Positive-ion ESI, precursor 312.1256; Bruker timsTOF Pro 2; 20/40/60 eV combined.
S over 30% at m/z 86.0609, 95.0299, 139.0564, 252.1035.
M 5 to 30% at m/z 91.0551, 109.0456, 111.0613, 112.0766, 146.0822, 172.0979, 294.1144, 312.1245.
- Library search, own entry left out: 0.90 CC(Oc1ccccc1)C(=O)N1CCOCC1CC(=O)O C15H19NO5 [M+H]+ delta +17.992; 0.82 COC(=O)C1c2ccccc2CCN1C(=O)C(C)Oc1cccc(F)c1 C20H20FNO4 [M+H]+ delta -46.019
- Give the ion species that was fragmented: [M+H]+
- What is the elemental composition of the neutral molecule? C15H18FNO5
- Formula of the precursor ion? C15H19FNO5+
- Main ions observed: 294.1144 C15H17FNO4+; 252.1035 C13H15FNO3+; 139.0564 C8H8FO+; 95.0299 C6H4F+; 86.0609 C4H8NO+
- Detected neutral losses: H2O (water) to 294.1144, C2H4O2 (acetic acid) to 252.1035
- Unsaturation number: 7
- Assigned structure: CC(Oc1cccc(F)c1)C(=O)N1CCOCC1CC(=O)O
- Compound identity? 2-{4-[2-(3-fluorophenoxy)propanoyl]morpholin-3-yl}acetic acid
